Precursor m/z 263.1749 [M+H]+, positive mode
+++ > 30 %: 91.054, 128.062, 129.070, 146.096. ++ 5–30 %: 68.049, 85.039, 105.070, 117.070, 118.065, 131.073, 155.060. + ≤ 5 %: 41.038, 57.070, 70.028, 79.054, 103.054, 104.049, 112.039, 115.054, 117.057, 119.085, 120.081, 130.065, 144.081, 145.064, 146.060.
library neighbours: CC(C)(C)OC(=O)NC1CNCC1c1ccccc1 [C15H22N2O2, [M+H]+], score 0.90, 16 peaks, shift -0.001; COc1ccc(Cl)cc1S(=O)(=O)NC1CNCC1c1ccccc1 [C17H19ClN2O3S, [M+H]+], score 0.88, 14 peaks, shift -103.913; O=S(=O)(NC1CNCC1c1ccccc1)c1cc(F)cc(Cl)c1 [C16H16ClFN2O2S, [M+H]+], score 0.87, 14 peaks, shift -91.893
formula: C15H22N2O2
fragments: 146.096 C10H12N+, 129.070 C10H9+, 128.062 C10H8+, 91.054 C7H7+, 68.049 C4H6N+
smiles: CC(C)(C)OC(=O)N1CC(N)C(c2ccccc2)C1
name: tert-butyl (3S,4R)-3-amino-4-phenylpyrrolidine-1-carboxylate
instrument: Orbitrap ID-X
collision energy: 60% (normalized)
